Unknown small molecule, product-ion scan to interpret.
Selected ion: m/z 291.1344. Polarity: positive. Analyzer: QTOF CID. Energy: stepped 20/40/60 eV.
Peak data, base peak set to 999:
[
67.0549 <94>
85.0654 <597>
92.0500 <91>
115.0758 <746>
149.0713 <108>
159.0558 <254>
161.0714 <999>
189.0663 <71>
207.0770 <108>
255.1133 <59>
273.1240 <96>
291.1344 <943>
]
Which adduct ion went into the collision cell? [M+H]+
Proposed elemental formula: C15H18N2O4
What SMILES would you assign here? Cc1nc2c(NC(=O)COCC3CCCO3)cccc2o1
